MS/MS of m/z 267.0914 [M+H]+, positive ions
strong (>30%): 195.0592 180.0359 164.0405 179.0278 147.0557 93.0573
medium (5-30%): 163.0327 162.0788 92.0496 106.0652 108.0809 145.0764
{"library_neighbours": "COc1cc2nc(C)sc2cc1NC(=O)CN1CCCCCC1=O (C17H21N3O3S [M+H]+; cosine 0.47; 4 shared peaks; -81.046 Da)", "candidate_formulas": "C11H14N4O2S (+1.4 ppm), C6H15ClN8S (+4.6 ppm), C16H11FN2O (-5.3 ppm), C10H16ClF5 (-7.3 ppm), C13H12F2N2O2 (-9.6 ppm); 24 CHNOPSFCl formulas within 10 ppm", "formula": "C11H14N4O2S", "smiles": "S(CCO)c1nnnn1-c1cc(C)ccc1OC", "instrument": "Bruker timsTOF Pro 2", "collision_energy": "stepped 20/40/60 eV", "ccs": "157.2"}
